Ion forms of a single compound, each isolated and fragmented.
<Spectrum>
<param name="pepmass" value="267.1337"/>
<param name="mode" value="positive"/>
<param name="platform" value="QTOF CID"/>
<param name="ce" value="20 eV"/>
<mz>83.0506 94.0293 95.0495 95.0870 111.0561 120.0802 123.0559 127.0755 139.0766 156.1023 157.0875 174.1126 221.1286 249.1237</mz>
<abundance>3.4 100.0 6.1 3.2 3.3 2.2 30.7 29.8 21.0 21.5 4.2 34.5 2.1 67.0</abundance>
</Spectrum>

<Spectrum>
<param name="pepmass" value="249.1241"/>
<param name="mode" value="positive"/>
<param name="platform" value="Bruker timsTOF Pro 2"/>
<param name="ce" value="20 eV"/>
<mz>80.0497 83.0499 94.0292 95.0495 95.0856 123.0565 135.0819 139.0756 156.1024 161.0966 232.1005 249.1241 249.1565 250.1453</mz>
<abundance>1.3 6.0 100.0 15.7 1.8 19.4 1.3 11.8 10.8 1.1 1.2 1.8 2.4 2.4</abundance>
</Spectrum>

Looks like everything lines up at 266.1264 from 267.1337 as [M+H]+, 266.1274 from 249.1241 as [M+H-H2O]+ neutral.
{"formula": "C13H18N2O4", "fragments": "from the [M+H-H2O]+ precursor, 156.1024 C8H14NO2+; 139.0756 C8H11O2+; 123.0565 C6H7N2O+; 95.0495 C6H7O+; 94.0292 C5H4NO+", "smiles": "O=C(NCC(C(=O)O)C1CCOCC1)c1ccc[nH]1", "name": "2-(oxan-4-yl)-3-[(1H-pyrrol-2-yl)formamido]propanoic acid"}
